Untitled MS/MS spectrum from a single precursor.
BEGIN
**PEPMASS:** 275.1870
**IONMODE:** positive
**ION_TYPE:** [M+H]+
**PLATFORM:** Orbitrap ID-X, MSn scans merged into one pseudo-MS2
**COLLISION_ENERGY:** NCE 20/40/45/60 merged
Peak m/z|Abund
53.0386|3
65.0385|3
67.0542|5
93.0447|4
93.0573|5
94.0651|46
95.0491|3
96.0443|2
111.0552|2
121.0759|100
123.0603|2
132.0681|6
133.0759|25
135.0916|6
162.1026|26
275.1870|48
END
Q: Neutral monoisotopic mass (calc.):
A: 274.1794
Q: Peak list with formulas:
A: 162.1026 C9H12N3+, 135.0916 C8H11N2+, 133.0759 C8H9N2+, 132.0681 C8H8N2+, 121.0759 C7H9N2+, 94.0651 C6H8N+, 93.0573 C6H7N+, 67.0542 C5H7+
Q: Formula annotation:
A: C15H22N4O
Q: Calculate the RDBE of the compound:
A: 7
Q: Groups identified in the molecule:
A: amide; tertiary amine; pyridine
Q: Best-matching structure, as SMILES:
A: Nc1ccnc2c1CN(CC(=O)NCC1CCC1)CC2
